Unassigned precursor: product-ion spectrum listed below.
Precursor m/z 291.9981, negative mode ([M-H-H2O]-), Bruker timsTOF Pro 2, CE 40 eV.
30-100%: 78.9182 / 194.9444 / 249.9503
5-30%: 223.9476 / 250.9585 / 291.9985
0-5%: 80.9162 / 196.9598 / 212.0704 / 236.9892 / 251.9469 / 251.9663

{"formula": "C13H14BrNO3", "smiles": "C=CCN(CC(=O)O)C(=O)Cc1ccc(Br)cc1"}
